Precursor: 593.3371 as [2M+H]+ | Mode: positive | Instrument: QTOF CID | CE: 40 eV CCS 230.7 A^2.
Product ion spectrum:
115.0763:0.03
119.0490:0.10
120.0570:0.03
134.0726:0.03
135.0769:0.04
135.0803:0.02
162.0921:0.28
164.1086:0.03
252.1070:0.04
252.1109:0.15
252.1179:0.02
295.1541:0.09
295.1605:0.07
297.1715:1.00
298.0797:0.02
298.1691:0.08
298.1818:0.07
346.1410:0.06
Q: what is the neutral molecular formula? C17H20N4O. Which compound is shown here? N,N-dimethyl-3-({5H,6H,7H,8H-pyrido[3,4-d]pyrimidin-7-yl}methyl)benzamide. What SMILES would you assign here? CN(C)C(=O)c1cccc(CN2CCc3cncnc3C2)c1.
